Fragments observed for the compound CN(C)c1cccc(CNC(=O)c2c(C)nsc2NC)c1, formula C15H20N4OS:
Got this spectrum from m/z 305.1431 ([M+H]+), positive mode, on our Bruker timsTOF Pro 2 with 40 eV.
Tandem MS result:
m/z 134.097|100 [C9H12N+], 155.028|95 [C6H7N2OS+], 114.002|20, 91.055|19 [C7H7+], 119.073|13 [C8H9N+], 86.006|13, 151.124|13 [C9H15N2+], 93.070|11 [C7H9+], 82.029|10, 136.100|9 [C8H12N2+], 118.066|7 [C8H8N+], 77.039|7 [C6H5+], 157.024|6, 133.089|5 [C9H11N+], 94.066|5, 105.071|4 [C8H9+].
Ion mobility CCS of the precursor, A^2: 178.9
